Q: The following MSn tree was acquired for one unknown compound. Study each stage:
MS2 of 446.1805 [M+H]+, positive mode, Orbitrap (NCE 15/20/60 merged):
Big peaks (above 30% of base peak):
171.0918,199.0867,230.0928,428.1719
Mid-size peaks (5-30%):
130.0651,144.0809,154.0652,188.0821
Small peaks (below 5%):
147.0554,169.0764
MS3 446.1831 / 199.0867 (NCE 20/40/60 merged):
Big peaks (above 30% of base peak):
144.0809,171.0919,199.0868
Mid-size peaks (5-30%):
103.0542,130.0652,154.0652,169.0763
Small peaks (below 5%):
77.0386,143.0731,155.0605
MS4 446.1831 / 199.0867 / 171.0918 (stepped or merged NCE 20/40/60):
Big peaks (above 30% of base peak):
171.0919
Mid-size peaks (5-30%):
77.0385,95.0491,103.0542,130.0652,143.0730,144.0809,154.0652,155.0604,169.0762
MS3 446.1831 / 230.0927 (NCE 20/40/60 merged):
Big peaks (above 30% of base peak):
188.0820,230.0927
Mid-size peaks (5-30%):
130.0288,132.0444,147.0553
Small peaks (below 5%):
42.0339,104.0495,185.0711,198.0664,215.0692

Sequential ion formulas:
C24H24N5O4+, minus C12H13N3O3 gives C12H11N2O+, minus CO gives C11H11N2+
C24H24N5O4+, minus C12H12N2O2 gives C12H12N3O2+
{"formula": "C24H23N5O4", "np_class": "Alkaloids; Anthranilic acid alkaloids; Quinazoline alkaloids", "name": "Fumiquinazoline a", "smiles": "CC1NC2N(C1=O)c1ccccc1C2(O)CC1C(=O)NC(C)c2nc3ccccc3c(=O)n21", "main_genus": "Aspergillus"}
